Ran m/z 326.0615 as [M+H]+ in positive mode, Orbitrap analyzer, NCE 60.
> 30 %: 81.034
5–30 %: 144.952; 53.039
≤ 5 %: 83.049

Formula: C15H16ClNO3S. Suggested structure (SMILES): C1CC(N(Cc2ccco2)C(=O)c2ccc(Cl)s2)CCO1.
